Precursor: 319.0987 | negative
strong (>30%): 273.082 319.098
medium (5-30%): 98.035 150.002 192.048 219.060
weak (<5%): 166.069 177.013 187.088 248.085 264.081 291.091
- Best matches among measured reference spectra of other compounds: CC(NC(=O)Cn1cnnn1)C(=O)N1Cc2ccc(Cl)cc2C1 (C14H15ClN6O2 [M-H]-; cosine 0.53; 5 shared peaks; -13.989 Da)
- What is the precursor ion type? [M-H]-
- Proposed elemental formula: C13H16N6O2S
- Top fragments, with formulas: 219.060 C11H11N2OS-, 192.048 C10H10NOS-, 166.069 C9H12NS-, 150.002 C7H4NOS-
- Which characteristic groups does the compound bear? amide, thiophene
- Proposed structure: CC1CCc2c(sc(NC(=O)Cn3cnnn3)c2C(N)=O)C1
- Instrument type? Bruker timsTOF Pro 2
- Energy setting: stepped 20/40/60 eV
- CCS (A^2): 174.2
